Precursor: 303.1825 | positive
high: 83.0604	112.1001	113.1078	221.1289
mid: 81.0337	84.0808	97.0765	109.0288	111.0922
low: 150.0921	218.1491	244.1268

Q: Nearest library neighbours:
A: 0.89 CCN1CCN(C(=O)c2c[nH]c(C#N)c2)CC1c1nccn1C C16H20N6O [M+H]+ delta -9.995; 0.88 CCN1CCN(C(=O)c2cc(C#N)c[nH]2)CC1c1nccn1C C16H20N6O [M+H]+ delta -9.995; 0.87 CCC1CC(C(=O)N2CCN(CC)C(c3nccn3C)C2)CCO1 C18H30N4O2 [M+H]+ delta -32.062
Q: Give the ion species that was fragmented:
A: [M+H]+
Q: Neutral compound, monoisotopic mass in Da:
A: 302.1743
Q: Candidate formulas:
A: C9H22N10S (+0.9 ppm), C8H24ClFN8O (+2.2 ppm), C16H22N4O2 (+3.1 ppm); 17 CHNOPSFCl formulas within 10 ppm
Q: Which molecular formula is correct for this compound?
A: C16H22N4O2
Q: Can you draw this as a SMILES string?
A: CCN1CCN(C(=O)Cc2ccoc2)CC1c1nccn1C
Q: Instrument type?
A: Bruker timsTOF Pro 2
Q: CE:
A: 40 eV
Q: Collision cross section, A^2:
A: 164.7
